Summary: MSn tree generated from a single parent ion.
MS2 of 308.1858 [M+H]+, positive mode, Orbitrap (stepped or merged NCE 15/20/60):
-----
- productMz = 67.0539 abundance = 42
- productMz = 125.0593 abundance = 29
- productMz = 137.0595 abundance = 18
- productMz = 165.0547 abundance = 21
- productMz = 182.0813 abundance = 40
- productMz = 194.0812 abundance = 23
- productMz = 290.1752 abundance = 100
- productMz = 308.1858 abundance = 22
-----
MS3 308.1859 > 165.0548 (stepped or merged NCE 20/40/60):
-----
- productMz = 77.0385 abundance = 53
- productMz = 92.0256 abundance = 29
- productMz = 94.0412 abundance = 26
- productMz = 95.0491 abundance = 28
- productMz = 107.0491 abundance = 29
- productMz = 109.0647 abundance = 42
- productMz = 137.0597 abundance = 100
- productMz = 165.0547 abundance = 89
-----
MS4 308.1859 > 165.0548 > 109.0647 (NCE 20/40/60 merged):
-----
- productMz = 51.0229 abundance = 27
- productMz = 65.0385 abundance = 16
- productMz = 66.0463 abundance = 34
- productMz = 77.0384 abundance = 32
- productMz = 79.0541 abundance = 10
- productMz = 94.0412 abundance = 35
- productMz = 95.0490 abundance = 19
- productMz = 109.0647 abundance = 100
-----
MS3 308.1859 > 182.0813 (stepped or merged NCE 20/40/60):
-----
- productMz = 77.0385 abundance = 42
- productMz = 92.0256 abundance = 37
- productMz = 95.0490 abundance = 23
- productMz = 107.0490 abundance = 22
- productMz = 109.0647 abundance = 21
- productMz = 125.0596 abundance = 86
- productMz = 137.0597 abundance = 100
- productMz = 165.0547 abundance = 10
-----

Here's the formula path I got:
C17H26NO4+ -(C8H17NO)-> C9H9O3+ -(C2O2)-> C7H9O+
C17H26NO4+ -(C8H14O)-> C9H12NO3+
Which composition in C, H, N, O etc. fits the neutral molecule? C17H25NO4
Structure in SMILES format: C(O)(CNC(=O)COc1cccc(OC)c1)C1CCCCC1
